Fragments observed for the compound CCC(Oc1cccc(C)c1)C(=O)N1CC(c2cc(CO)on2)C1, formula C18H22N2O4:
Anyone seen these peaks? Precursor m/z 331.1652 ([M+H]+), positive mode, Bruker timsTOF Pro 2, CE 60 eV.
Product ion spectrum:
| m/z | rel. int. |
|---|---|
| 77.0390 | 112 |
| 80.0505 | 55 |
| 82.0291 | 45 |
| 91.0545 | 999 |
| 93.0702 | 106 |
| 107.0498 | 58 |
| 108.0449 | 46 |
| 109.0655 | 66 |
| 115.0551 | 32 |
| 121.0657 | 550 |
| 126.0557 | 403 |
| 155.0822 | 132 |
CCS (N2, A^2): 268.7
